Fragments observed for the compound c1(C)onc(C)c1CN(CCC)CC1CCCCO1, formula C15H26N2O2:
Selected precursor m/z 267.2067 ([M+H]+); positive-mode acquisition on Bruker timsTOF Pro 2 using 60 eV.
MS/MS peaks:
  (68.050; 100) "C4H6N+"
  (70.067; 3) "C4H8N+"
  (72.082; 3) "C4H10N+"
  (77.040; 12)
  (78.034; 2) "C5H4N+"
  (79.055; 26) "C6H7+"
  (81.070; 33) "C6H9+"
  (86.098; 2) "C5H12N+"
  (94.065; 3) "C6H8N+"
  (97.066; 3) "C6H9O+"
  (98.097; 15) "C6H12N+"
  (99.081; 6) "C6H11O+"
  (108.082; 3) "C7H10N+"
  (110.061; 31) "C6H8NO+"
  (158.156; 6) "C9H20NO+"
  (175.086; 3)
